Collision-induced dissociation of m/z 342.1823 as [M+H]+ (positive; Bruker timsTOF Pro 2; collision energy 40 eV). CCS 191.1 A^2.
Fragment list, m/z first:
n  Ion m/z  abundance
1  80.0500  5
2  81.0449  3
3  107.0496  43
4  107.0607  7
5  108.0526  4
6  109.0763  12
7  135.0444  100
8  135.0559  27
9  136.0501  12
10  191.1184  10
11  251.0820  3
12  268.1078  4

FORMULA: C19H23N3O3
RDBE: 10
GROUPS: carboxylic acid; amide; benzene ring; pyrazole
SMILES: c1cc(C(=O)O)ccc1CNC(=O)c1cnn(CC(C)C)c1C1CC1
NAME: 4-({[5-cyclopropyl-1-(2-methylpropyl)-1H-pyrazol-4-yl]formamido}methyl)benzoic acid
